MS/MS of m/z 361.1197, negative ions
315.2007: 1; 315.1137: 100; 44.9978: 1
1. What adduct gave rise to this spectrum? [M+HCOO]-
2. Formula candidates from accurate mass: C20H16N2O2 (+1.0 ppm), C12H17F5N2O2 (+1.5 ppm), C13H26Cl2O4 (+2.2 ppm), C18H21O3P (-4.2 ppm); 28 CHNOPSFCl formulas within 5 ppm
3. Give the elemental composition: C20H16N2O2
4. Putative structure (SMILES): c1cccc2cc(NC(=O)Cc3noc4ccc(C)cc34)ccc12
5. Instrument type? Orbitrap ID-X
6. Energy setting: NCE 15%
